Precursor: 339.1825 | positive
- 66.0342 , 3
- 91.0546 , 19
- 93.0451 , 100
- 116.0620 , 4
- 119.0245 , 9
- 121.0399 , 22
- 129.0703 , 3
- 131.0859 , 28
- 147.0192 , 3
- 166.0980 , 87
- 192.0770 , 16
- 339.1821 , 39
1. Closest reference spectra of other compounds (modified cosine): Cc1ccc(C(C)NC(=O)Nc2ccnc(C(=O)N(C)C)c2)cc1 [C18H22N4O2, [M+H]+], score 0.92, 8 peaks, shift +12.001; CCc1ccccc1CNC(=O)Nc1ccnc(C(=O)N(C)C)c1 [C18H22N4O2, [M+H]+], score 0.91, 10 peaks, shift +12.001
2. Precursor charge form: [M+H]+
3. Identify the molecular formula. C19H22N4O2
4. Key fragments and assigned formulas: 192.0770 C9H10N3O2+, 166.0980 C8H12N3O+, 131.0859 C10H11+, 121.0399 C6H5N2O+, 119.0245 C6H3N2O+, 116.0620 C9H8+, 93.0451 C5H5N2+, 91.0546 C7H7+
5. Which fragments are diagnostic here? 91.0546 = benzyl/tropylium
6. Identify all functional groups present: amide; urea; benzene ring; pyridine
7. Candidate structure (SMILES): CN(C)C(=O)c1cc(NC(=O)NC(c2ccccc2)C2CC2)ccn1
8. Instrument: Bruker timsTOF Pro 2
9. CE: 20/40/60 eV combined
10. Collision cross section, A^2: 185.7
